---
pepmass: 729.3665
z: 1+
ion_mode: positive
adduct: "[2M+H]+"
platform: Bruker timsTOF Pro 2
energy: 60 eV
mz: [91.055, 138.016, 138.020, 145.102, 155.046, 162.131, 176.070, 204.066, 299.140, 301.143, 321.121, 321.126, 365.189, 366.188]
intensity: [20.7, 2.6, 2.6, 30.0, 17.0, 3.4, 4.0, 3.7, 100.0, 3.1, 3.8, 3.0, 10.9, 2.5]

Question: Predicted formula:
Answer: C22H24N2O3
Question: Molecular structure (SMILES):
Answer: O=C(CN1C(=O)C2C3C=CC(C3)C2C1=O)NCC1(c2ccccc2)CCC1
